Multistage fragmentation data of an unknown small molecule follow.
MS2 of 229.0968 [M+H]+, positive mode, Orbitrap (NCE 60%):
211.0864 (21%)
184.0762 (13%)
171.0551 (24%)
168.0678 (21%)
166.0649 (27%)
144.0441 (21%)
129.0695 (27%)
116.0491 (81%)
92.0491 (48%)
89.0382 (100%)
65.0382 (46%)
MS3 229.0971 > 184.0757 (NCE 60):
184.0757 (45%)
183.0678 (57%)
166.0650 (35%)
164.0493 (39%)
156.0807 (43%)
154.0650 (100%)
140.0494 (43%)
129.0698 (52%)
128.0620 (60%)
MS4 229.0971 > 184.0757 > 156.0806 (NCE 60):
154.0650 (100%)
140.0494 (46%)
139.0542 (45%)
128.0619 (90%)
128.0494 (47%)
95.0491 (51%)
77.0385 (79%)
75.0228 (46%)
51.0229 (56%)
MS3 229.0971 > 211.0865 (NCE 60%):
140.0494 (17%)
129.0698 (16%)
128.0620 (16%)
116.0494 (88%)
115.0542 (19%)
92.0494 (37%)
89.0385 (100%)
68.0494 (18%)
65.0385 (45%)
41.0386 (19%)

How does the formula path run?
C13H13N2O2+ -(CH3NO)-> C12H10NO+ -(CO)-> C11H10N+
C13H13N2O2+ -(H2O)-> C13H11N2O+
Q: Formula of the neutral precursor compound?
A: C13H12N2O2
Q: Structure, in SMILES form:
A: O=C(O)c1ccccc1-n1ccc(C2CC2)n1
Q: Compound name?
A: 2-(3-cyclopropyl-1H-pyrazol-1-yl)benzoic acid
